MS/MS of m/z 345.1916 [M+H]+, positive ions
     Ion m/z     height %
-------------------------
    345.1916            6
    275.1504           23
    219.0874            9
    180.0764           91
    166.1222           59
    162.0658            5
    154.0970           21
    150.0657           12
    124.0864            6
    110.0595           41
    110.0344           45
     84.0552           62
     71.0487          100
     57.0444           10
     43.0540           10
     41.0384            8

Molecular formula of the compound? C18H24N4O3. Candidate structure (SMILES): CCCCOc1ccc(NC(=O)Nc2cnn(C3CCOC3)c2)cc1. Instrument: Orbitrap ID-X. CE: NCE 45.
